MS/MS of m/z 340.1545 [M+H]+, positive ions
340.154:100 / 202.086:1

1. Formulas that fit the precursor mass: C11H23FN5O4P (+0.2 ppm), C20H21NO4 (+0.5 ppm), C15H30ClNOS2 (+4.4 ppm), C14H30NO2PS2 (+4.9 ppm); 23 CHNOPSFCl formulas within 5 ppm
2. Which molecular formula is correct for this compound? C20H21NO4
3. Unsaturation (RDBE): 11
4. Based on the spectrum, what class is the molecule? Benzylisoquinolines
5. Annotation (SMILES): c1(Cc2ccc(OC)c(OC)c2)nccc2cc(OC)c(OC)cc12
6. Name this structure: papaverine
7. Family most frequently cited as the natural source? Papaveraceae
8. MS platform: Orbitrap ID-X
9. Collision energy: NCE 20
